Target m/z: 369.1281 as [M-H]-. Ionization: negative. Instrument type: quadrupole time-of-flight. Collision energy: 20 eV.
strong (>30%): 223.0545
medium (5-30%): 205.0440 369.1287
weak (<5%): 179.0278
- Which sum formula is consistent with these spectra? C20H22N2O3S
- formula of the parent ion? C20H21N2O3S-
- Label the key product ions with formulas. 223.0545 C10H11N2O2S-, 205.0440 C10H9N2OS-, 179.0278 C8H7N2OS-
- Substructures: ester; benzene ring; thiophene; pyrimidine
- Structure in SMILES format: CCC(C(=O)OC(C)c1nc2sc(C)c(C)c2c(=O)[nH]1)c1ccccc1
